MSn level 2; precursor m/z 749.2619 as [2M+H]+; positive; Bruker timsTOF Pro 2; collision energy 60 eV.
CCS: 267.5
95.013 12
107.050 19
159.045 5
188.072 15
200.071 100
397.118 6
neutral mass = 374.1267
formula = C22H18N2O4
name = N-{[4-(furan-2-amido)phenyl]methyl}-2H-chromene-3-carboxamide
smiles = O=C(NCc1ccc(NC(=O)c2ccco2)cc1)C1=Cc2ccccc2OC1
